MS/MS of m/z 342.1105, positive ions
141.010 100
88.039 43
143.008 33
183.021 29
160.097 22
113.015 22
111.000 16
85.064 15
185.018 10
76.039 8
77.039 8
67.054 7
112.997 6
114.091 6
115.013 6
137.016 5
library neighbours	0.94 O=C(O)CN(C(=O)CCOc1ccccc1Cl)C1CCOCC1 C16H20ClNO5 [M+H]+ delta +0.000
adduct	[M+H]+
formula	C16H20ClNO5
smiles	O=C(O)CN(C(=O)CCOc1ccc(Cl)cc1)C1CCOCC1
name	2-[3-(4-chlorophenoxy)-N-(oxan-4-yl)propanamido]acetic acid
instrument	Bruker timsTOF Pro 2
collision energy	40 eV
ccs	183.9
